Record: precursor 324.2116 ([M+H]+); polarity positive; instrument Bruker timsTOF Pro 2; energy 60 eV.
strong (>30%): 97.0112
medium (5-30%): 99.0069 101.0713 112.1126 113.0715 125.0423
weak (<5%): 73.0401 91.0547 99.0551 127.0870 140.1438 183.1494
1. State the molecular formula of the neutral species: C17H29N3OS
2. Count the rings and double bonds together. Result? 5
3. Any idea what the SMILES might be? c1cc(CC(C)NC(=O)NCCCN2CCCCC2C)cs1
